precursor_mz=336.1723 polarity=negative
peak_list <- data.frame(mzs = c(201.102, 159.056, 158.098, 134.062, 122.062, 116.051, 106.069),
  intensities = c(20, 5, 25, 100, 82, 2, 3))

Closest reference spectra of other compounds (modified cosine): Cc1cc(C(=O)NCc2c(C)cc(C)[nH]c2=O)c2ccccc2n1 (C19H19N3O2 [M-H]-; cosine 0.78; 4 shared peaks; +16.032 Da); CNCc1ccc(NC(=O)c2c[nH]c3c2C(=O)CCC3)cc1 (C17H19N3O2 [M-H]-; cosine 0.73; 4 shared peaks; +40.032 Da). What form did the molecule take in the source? [M-H]-. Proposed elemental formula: C20H23N3O2. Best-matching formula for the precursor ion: C20H22N3O2-. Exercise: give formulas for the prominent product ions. 159.056 C9H7N2O-; 158.098 C11H12N-; 134.062 C8H8NO-; 122.062 C7H8NO-. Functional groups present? amide; benzene ring; pyridine; indole. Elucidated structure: CCCn1cc(C(=O)NCc2c(C)cc(C)[nH]c2=O)c2ccccc21. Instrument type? Bruker timsTOF Pro 2. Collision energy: 40 eV. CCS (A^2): 191.5.
